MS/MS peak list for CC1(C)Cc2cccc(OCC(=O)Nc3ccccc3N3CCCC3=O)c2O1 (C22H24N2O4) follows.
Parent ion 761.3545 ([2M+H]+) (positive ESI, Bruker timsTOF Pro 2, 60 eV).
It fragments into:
M/Z:
119.0597; 135.0425; 177.1028; 178.1018; 189.1040
relative abundance:
2; 4; 100; 6; 52
